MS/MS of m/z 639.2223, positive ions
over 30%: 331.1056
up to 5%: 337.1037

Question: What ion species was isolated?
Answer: [2M+Na]+
Question: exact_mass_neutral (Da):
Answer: 308.1161
Question: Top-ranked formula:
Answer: C18H16N2O3
Question: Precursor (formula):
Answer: C36H32N4NaO6+
Question: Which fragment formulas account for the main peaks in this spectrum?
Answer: 331.1056 C18H16N2NaO3+
Question: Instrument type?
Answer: Bruker timsTOF Pro 2
Question: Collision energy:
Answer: stepped 20/40/60 eV
Question: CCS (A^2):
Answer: 246.1
